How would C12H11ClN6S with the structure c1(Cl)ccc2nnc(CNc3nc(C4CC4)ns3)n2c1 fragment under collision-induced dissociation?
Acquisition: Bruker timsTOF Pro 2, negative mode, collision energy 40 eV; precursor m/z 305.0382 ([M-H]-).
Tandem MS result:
# +++ (above 30% of base peak)
89.013 / 116.025 [C6H2N3-]
# ++ (5-30%)
152.001 [C6H3ClN3-]
# + (below 5%)
74.002 / 206.023
CCS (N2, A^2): 266.3
